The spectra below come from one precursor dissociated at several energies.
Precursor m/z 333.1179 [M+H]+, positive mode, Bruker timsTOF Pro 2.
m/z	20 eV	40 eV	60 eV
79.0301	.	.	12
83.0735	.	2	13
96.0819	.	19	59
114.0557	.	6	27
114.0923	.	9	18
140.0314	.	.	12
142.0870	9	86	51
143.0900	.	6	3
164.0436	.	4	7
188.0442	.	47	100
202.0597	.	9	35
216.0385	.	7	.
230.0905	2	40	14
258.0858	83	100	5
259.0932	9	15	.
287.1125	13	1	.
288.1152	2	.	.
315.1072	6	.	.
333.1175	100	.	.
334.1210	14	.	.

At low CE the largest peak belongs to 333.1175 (C13H16F3N4O3+); by high CE, 188.0442 (C7H5F3N3+) is largest.
Provide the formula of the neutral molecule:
C13H15F3N4O3
Proposed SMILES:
O=C(O)CN1CCCCC(Nc2ccc(C(F)(F)F)nn2)C1=O
